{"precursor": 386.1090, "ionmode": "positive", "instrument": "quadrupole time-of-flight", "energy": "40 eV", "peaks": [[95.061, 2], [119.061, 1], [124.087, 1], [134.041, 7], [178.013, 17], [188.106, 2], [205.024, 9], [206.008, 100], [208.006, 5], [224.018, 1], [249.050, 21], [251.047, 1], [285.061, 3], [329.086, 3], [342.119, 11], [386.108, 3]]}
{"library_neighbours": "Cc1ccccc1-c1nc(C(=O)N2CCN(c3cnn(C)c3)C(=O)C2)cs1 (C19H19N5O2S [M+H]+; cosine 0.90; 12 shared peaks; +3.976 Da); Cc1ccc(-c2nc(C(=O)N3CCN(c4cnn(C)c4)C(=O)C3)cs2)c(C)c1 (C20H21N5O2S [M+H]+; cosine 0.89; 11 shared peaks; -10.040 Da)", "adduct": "[M+H]+", "candidate_formulas": "C12H21ClF5N3OS (+0.8 ppm), C18H16FN5O2S (+2.2 ppm), C15H20FN5O2S2 (-6.5 ppm); 142 CHNOPSFCl formulas within 10 ppm", "formula": "C18H16FN5O2S", "fragments": "249.050 C12H10FN2OS+, 206.008 C10H5FNOS+, 178.013 C9H5FNS+", "smiles": "c1cc(F)ccc1-c1nc(C(=O)N2CCN(c3cnn(C)c3)C(=O)C2)cs1", "name": "4-[2-(4-fluorophenyl)-1,3-thiazole-4-carbonyl]-1-(1-methyl-1H-pyrazol-4-yl)piperazin-2-one"}
